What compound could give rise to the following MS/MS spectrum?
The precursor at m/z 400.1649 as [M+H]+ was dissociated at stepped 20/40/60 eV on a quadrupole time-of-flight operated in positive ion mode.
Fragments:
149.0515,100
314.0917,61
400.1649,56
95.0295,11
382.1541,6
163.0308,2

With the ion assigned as [M+H]+, the free molecule has mass 400.1649 - 1.0073 = 399.1576.
Formula: C19H21F4N3O2, +1.6 ppm, RDBE 9 (one of 112 candidates at 10 ppm).
Going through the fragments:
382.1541 C19H20F4N3O+, loss of water (H2O)
314.0917 C14H12F4N3O+, loss of C5H10O
149.0515 C8H6FN2+, loss of C11H16F3NO2
95.0295 C6H4F+, loss of C13H18F3N3O2
The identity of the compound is c1(F)cccc(-c2noc(C3(C(F)(F)F)CCN(CCC4(O)CCC4)C3)n2)c1, formula C19H21F4N3O2.
Alternative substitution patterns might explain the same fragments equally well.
